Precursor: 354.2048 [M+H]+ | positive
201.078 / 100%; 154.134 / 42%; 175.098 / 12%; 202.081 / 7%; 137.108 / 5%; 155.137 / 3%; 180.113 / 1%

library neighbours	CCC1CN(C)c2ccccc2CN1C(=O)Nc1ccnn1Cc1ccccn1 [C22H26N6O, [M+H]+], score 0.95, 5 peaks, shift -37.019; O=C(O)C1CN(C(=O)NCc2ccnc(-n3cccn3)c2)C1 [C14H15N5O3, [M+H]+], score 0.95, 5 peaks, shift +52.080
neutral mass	353.1964
candidate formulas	C18H23N7O (+3.2 ppm), C14H29ClFN5O2 (-5.3 ppm), C16H33Cl2N3O (-7.2 ppm), C20H32ClNS (+8.8 ppm), C11H28N7O4P (+9.9 ppm); 35 CHNOPSFCl formulas within 10 ppm
formula	C18H23N7O
fragments	201.078 C10H9N4O+, 175.098 C9H11N4+, 154.134 C8H16N3+, 137.108 C8H13N2+
smiles	Cc1cc(NC(=O)NCCc2c(C)nn(C)c2C)n(-c2ccccn2)n1
instrument	Bruker timsTOF Pro 2
collision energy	20 eV
ccs	182.9
